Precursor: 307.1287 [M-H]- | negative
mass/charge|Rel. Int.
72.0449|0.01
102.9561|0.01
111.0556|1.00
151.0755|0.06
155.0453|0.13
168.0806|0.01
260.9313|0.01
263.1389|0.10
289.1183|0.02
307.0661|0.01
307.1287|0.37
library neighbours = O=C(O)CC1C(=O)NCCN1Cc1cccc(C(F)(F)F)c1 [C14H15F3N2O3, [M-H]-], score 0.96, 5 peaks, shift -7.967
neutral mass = 308.1372
candidate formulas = C16H21FN2OS (+0.4 ppm), C13H22F2N2O2S (-3.3 ppm), C15H20N2O5 (-4.0 ppm), C19H20N2S (+4.1 ppm), C11H16F4N6 (-4.2 ppm); 15 CHNOPSFCl formulas within 5 ppm
formula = C15H20N2O5
fragments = 263.1389 C14H19N2O3-, 155.0453 C6H7N2O3-, 111.0556 C5H7N2O-
smiles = COc1cc(CN2CCNC(=O)C2CC(=O)O)cc(OC)c1
instrument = Orbitrap ID-X
collision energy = NCE 20
